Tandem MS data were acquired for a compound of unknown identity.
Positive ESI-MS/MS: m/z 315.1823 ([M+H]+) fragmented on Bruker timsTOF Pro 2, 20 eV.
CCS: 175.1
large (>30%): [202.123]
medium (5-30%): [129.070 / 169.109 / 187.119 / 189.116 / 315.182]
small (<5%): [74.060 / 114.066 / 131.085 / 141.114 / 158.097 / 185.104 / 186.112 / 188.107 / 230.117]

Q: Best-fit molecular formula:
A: C17H22N4O2
Q: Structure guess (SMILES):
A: C1CC2(CN(Cc3nc(N(C)C)no3)CCO2)c2ccccc21
Q: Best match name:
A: 5-({2,3-dihydrospiro[indene-1,2'-morpholin]-4'-yl}methyl)-N,N-dimethyl-1,2,4-oxadiazol-3-amine
